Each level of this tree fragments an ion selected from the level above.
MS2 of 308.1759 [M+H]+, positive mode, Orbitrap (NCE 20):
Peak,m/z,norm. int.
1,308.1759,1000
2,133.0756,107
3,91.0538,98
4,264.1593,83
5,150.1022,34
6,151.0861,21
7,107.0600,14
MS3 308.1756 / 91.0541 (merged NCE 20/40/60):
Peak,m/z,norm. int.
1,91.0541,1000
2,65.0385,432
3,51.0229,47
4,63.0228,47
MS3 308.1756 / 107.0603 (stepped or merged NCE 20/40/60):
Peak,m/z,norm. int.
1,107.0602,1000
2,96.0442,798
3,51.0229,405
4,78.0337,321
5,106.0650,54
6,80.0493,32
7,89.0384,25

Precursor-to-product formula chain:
C19H22N3O+, minus C12H15N3O gives C7H7+
C19H22N3O+, minus C13H15NO gives C6H7N2+
formula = C19H21N3O
smiles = O=C(NC1CN(c2ccccn2)C1)C1CCCc2ccccc21
